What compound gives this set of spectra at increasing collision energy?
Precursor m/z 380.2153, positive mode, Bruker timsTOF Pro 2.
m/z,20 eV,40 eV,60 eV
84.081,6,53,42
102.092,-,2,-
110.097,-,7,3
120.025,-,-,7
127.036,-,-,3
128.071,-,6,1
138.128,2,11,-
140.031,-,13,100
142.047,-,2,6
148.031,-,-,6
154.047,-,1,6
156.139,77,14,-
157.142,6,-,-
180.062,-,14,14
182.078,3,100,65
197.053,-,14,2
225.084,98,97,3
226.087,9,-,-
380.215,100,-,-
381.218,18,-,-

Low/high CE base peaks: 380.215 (C20H28F2N3O2+) / 140.031 (C7H4F2N+).
ADDUCT: [M+H]+
FRAGMENTS: 225.084 C11H11F2N2O+, 197.053 C9H7F2N2O+, 182.078 C10H10F2N+, 180.062 C10H8F2N+, 156.139 C9H18NO+, 140.031 C7H4F2N+, 138.128 C9H16N+, 84.081 C5H10N+
FORMULA: C20H27F2N3O2
SMILES: O=C(NC1CCN(c2c(F)cccc2F)C1)N1CCCC(OC2CCC2)C1
